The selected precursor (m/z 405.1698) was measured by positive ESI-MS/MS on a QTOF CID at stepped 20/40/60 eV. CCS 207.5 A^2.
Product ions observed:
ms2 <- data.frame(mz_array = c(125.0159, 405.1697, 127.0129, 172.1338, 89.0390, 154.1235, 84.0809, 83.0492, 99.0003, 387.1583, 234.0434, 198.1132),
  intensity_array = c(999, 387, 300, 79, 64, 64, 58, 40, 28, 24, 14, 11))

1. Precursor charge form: [M+H]+
2. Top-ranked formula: C20H25ClN4O3
3. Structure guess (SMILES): c1(Cl)ccc(Cn2cc(NC(=O)N3CC(C)(C)OC4(CCOC4)C3)cn2)cc1
